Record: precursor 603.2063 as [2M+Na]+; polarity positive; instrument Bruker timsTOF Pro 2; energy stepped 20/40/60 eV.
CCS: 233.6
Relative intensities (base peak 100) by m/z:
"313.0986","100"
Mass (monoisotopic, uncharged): 290.1089. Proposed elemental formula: C15H18N2O2S. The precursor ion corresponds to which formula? C30H36N4NaO4S2+.
